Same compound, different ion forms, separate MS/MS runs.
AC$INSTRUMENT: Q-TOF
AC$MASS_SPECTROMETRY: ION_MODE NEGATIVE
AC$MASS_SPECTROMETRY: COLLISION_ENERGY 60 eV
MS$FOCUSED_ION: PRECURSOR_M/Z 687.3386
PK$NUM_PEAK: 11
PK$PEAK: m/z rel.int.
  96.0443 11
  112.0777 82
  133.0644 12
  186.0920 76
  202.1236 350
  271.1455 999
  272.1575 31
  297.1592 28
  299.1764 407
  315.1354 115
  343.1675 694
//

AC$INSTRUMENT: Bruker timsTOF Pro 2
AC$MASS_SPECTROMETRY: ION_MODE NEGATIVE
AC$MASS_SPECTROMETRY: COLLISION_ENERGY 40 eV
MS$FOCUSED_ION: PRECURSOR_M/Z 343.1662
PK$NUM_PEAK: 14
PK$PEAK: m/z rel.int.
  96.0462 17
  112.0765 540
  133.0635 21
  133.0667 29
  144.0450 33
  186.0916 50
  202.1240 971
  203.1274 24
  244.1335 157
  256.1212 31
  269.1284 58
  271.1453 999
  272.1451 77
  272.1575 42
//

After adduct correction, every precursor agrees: 344.1729 from 687.3386 as [2M-H]-, 344.1735 from 343.1662 as [M-H]-.
1. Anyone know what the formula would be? C19H24N2O4
2. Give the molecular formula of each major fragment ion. from the [2M-H]- precursor, 343.1675 C19H23N2O4-; 315.1354 C17H19N2O4-; 299.1764 C18H23N2O2-; 271.1455 C16H19N2O2-; 202.1236 C13H16NO-
3. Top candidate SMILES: O=C(NC1(C(=O)O)CCC1)c1ccc(CNC(=O)C2CCCC2)cc1
